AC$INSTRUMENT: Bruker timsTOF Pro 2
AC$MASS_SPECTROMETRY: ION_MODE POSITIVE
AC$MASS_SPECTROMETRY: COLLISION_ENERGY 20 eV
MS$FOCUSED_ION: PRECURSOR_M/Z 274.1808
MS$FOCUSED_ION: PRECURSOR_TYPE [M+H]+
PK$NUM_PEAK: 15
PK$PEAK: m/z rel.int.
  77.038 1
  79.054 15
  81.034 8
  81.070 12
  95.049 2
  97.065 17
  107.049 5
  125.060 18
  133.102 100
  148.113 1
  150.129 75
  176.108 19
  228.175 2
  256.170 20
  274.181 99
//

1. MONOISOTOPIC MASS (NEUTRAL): 273.1729
2. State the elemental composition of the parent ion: C17H24NO2+
3. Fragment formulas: 256.170 C17H22NO+, 176.108 C11H14NO+, 150.129 C10H16N+, 133.102 C10H13+, 125.060 C7H9O2+
4. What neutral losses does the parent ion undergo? H2O (water) to 256.170
5. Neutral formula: C17H23NO2
6. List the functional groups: amide; benzene ring
7. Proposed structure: Cc1cc(C)cc(CCNC(=O)C2CC3CCC2O3)c1
